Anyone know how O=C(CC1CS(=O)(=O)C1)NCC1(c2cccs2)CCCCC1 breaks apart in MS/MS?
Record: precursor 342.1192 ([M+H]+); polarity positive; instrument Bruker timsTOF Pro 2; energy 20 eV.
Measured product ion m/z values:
high: 147.012 [C5H7O3S+] / 342.120 [C16H24NO3S2+]. mid: 95.086 [C7H11+] / 97.011 [C5H5S+] / 164.038 [C5H10NO3S+] / 179.089 [C11H15S+] / 258.116 [C12H20NO3S+] / 277.150 [C16H23NOS+].
Collision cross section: 179.4
